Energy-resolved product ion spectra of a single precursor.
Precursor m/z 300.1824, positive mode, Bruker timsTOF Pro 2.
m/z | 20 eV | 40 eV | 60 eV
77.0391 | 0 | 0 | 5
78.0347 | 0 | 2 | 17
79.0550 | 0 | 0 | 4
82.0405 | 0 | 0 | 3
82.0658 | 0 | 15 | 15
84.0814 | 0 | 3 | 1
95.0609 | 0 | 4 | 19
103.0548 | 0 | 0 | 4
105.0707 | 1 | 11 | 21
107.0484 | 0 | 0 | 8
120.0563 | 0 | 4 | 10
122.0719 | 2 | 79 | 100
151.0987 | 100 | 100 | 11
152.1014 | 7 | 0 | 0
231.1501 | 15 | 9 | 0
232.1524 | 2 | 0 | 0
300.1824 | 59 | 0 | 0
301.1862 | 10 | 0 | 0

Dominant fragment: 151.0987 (C7H11N4+) at low energy, 122.0719 (C6H8N3+) at high energy.
Question: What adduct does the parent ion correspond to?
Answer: [M+H]+
Question: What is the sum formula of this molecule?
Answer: C16H21N5O
Question: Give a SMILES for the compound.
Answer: Cc1cccc(CNC(=O)CN2CCCC2c2nnc[nH]2)c1
